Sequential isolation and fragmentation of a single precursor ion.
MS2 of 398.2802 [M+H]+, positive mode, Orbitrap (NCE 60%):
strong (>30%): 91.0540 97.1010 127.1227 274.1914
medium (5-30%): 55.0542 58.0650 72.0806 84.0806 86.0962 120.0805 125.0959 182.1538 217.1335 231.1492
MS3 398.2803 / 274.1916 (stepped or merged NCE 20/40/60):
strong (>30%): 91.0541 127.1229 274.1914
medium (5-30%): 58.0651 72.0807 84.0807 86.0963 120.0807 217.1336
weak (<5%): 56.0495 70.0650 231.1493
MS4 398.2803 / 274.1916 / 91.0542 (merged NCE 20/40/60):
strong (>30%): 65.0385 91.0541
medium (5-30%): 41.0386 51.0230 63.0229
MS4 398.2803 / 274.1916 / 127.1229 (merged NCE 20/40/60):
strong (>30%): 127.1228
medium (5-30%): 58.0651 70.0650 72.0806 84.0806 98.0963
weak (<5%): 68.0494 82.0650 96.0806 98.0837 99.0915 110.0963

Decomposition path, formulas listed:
C24H36N3O2+, minus C8H12O gives C16H24N3O+, minus C9H17N3O gives C7H7+
C24H36N3O2+, minus C8H12O gives C16H24N3O+, minus C9H9NO gives C7H15N2+
1. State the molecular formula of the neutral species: C24H35N3O2
2. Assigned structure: C1(CC(=O)N2CCCN(C3CCN(Cc4ccccc4)C3=O)CC2)CCCCC1
3. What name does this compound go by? 1-benzyl-3-[4-(2-cyclohexylacetyl)-1,4-diazepan-1-yl]pyrrolidin-2-one
